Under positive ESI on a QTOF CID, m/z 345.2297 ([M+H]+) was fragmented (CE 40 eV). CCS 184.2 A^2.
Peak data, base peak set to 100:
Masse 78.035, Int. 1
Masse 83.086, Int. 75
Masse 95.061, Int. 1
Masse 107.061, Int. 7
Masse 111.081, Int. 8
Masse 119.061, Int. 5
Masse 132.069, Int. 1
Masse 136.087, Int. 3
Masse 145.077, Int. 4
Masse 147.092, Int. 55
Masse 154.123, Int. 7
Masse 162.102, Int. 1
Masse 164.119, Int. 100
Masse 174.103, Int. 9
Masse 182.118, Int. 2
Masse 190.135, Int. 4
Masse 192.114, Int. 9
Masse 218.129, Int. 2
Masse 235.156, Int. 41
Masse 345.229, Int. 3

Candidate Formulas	C14H31F3N4S (+0.8 ppm), C19H28N4O2 (+3.5 ppm), C14H29ClN8 (+6.0 ppm), C16H32N4O2S (-6.3 ppm); 21 CHNOPSFCl formulas within 10 ppm
Formula	C19H28N4O2
Fragments	235.156 C12H19N4O+; 174.103 C10H12N3+; 164.119 C9H14N3+; 147.092 C9H11N2+; 83.086 C6H11+
Groups	amide, pyridine, pyrrolidine
Smiles	c1cccnc1N1CCC(NC(=O)C(C)NC(=O)C2CCCCC2)C1
